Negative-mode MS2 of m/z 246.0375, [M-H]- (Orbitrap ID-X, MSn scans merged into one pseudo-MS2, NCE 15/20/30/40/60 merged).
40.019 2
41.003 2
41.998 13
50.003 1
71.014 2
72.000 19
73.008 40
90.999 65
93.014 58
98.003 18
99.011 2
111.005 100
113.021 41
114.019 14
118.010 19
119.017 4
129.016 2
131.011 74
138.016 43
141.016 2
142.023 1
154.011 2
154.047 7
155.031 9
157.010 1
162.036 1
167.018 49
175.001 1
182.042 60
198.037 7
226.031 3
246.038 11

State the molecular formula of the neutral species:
C10H8F3NO3
Interpreted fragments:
182.042 C9H6F2NO-, 167.018 C8H3F2NO-, 138.016 C7H2F2N-, 131.011 C6H2F3-, 113.021 C6H3F2-, 111.005 C6HF2-, 93.014 C6H2F-, 90.999 C6F-
Is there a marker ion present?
41.998 = cyanate
Structure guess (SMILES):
CC(NC(=O)c1ccc(F)c(F)c1F)C(=O)O
